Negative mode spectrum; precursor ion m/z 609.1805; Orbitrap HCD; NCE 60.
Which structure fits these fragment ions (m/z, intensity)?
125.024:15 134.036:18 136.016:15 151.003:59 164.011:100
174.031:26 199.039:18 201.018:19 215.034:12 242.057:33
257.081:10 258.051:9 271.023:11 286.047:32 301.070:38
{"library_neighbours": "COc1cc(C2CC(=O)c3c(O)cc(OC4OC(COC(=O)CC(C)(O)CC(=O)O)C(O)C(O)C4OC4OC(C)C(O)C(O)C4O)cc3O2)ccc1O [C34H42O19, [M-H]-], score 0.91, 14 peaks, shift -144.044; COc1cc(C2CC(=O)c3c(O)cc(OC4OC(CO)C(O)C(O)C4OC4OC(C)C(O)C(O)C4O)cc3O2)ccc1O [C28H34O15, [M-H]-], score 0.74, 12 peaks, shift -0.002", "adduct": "[M-H]-", "neutral_mass": "610.1898", "candidate_formulas": "C31H32F2N4O3S2 (-1.0 ppm), C28H34O15 (-3.3 ppm), C29H36Cl2N2O8 (+4.8 ppm); 443 CHNOPSFCl formulas within 5 ppm", "formula": "C28H34O15", "precursor_ion": "C28H33O15-", "smiles": "COc1ccc(C2CC(=O)c3c(O)cc(OC4OC(COC5OC(C)C(O)C(O)C5O)C(O)C(O)C4O)cc3O2)cc1O", "name": "hesperidin", "main_family": "Rutaceae"}
